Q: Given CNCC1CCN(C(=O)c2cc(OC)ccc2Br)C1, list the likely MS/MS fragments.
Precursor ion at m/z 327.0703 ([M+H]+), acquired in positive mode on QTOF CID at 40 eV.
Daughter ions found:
78.0470 [4] C6H6+; 154.9500 [8] C6H4Br+; 156.9641 [3] C6H6Br+; 169.9364 [13] C6H3BrO+; 184.9604 [35] C7H6BrO+; 212.9551 [100] C8H6BrO2+
CCS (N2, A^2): 163.7
